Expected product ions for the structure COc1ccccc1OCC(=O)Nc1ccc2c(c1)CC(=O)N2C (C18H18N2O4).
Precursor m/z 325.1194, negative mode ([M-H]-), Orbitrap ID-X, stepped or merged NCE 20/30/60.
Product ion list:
         m/z      rel_int          ion
======================================
     108.021          100      C6H4O2-
     123.044           59      C7H7O2-
     162.055            6     C9H8NO2-
     201.066            8   C11H9N2O2-
     252.089           14  C15H12N2O2-
     265.096           12  C16H13N2O2-
     267.112           37  C16H15N2O2-
     293.092            6  C17H13N2O3-
     325.118           38  C18H17N2O4-
